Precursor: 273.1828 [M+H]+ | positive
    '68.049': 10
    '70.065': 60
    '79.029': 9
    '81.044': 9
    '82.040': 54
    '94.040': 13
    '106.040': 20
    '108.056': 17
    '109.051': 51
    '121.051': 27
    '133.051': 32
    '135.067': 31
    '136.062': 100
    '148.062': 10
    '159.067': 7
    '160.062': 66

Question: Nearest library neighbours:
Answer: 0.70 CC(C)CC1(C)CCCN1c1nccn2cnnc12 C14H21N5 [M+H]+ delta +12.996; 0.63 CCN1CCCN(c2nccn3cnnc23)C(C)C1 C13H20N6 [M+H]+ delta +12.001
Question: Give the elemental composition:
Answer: C14H20N6
Question: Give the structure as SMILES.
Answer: C1CCC(N2CCC(Nc3nccn4cnnc34)C2)C1
Question: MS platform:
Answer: Bruker timsTOF Pro 2
Question: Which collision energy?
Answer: 60 eV
Question: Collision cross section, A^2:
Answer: 161.2
